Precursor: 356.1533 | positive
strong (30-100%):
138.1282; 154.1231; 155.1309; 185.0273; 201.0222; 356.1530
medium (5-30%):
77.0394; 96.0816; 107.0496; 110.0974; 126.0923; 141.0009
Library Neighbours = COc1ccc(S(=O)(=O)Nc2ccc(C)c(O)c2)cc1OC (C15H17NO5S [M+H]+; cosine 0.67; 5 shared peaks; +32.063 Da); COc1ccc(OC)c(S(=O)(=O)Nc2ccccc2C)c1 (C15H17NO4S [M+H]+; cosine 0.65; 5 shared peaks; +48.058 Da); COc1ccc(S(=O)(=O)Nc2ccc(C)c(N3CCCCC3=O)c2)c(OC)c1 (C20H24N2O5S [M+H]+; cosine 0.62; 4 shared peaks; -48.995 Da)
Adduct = [M+H]+
Neutral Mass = 355.1453
Candidate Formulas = C17H25NO5S (+1.9 ppm), C16H28Cl2FNO2 (-5.9 ppm), C10H22FN7O4S (+6.3 ppm), C23H18FN3 (-6.9 ppm), C17H22FNO6 (+8.2 ppm); 55 CHNOPSFCl formulas within 10 ppm
Formula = C17H25NO5S
Precursor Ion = C17H26NO5S+
Rdbe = 6
Groups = methoxy; sulfonamide; benzene ring; morpholine
Smiles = COc1cccc(OC)c1S(=O)(=O)N1CC(C)(C)OC2CCCC21
Instrument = Bruker timsTOF Pro 2
Collision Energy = stepped 20/40/60 eV
Ccs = 176.3
